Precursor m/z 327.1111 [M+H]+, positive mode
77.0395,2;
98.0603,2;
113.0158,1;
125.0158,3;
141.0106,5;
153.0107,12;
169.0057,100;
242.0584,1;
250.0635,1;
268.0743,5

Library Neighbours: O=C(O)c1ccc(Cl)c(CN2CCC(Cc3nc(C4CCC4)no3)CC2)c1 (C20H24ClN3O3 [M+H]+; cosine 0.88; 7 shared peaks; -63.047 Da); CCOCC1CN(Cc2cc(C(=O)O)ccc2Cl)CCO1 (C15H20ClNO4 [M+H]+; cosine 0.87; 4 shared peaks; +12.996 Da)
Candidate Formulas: C10H16F2N4O6 (+0.1 ppm), C8H18F4N4O3S (+0.8 ppm), C15H19ClN2O4 (+1.5 ppm); 63 CHNOPSFCl formulas within 10 ppm
Formula: C15H19ClN2O4
Precursor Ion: C15H20ClN2O4+
Fragments: 169.0057 C8H6ClO2+, 153.0107 C8H6ClO+, 141.0106 C7H6ClO+
Smiles: CC(=O)NCC1CN(Cc2cc(C(=O)O)ccc2Cl)CCO1
Name: 4-chloro-3-{[2-(acetamidomethyl)morpholin-4-yl]methyl}benzoic acid
Instrument: Bruker timsTOF Pro 2
Collision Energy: 40 eV
Ccs: 174.0
